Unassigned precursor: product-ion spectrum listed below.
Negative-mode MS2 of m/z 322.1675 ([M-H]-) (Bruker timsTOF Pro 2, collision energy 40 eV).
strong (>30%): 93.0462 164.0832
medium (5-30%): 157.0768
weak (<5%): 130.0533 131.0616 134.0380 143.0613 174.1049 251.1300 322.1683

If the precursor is [M-H]-, then M = 322.1675 + 1.0073 = 323.1748 Da.
Considering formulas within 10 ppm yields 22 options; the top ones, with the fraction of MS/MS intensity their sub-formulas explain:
C18H21N5O +0.5 ppm, 99%
C16H26N3O2P -4.6 ppm, 100%
C17H26ClN3O -5.1 ppm, 100%
Rather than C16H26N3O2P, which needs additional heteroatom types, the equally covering C18H21N5O is selected (+0.5 ppm, RDBE 11).
Fragment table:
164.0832 C8H10N3O-, loss of C10H10N2
157.0768 C10H9N2-, loss of C8H11N3O
131.0616 C8H7N2-, loss of C10H13N3O
93.0462 C5H5N2-, loss of C13H15N3O
The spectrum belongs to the C18H21N5O compound CCNC(=O)c1ccc(NCCCc2nc3ccccc3[nH]2)nc1.
